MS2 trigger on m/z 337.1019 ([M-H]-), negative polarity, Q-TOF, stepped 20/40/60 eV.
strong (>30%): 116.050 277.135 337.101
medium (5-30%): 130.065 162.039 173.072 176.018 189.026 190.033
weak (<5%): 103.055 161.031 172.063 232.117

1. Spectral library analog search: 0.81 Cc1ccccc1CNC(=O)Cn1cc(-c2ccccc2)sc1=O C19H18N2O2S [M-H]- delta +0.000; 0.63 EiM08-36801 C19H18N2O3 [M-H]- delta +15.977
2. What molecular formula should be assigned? C19H18N2O2S
3. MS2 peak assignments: 190.033 C10H8NOS-, 176.018 C9H6NOS-, 162.039 C9H8NS-, 130.065 C9H8N-, 116.050 C8H6N-
4. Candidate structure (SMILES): CC(NC(=O)Cn1cc(-c2ccccc2)sc1=O)c1ccccc1
5. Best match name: 2-(2-oxo-5-phenyl-2,3-dihydro-1,3-thiazol-3-yl)-N-(1-phenylethyl)acetamide
